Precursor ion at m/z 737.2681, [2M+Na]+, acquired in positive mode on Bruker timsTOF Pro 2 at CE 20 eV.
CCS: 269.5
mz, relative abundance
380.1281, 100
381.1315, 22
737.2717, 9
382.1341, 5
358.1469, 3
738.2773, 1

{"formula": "C17H21F2NO5"}
